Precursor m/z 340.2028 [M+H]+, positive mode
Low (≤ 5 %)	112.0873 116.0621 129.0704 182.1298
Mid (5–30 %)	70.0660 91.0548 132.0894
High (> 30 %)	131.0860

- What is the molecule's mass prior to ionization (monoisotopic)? 339.1947
- Give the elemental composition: C20H25N3O2
- Assign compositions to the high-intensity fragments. 131.0860 C10H11+; 91.0548 C7H7+; 70.0660 C4H8N+
- Connectivity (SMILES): CC(C)c1nc(C2CCCN2C(=O)C2CCCc3ccccc32)no1
- What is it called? 5-(propan-2-yl)-3-[1-(1,2,3,4-tetrahydronaphthalene-1-carbonyl)pyrrolidin-2-yl]-1,2,4-oxadiazole
- Instrument: Bruker timsTOF Pro 2
- Collision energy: 40 eV
- CCS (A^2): 181.0
